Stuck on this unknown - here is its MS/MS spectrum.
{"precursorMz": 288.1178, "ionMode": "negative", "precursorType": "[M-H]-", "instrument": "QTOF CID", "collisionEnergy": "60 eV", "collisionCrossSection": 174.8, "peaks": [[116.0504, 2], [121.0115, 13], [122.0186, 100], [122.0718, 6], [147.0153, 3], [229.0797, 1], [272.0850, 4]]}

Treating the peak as [M-H]- leaves a neutral of 288.1178 + 1.0073 = 289.1251 Da.
For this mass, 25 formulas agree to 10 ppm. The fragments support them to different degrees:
C15H19N3OS +0.7 ppm, 100%
C12H17F2N3O3 +4.4 ppm, 100%
C8H16FN9S +6.0 ppm, 100%
Explained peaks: C15H19N3OS ties C12H17F2N3O3. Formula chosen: C15H19N3OS (+0.7 ppm, RDBE 8).
Fragments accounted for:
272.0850 C14H14N3OS-, loss of CH4
122.0718 C6H8N3-, loss of C9H10OS
122.0186 C7H6S-, loss of C8H12N3O
121.0115 C7H5S-, loss of C8H13N3O
For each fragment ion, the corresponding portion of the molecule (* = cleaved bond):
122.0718 *Nc1c(C)c(C)nn1C
We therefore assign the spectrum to CSc1ccc(C)c(C(=O)Nc2c(C)c(C)nn2C)c1, a compound of formula C15H19N3OS.
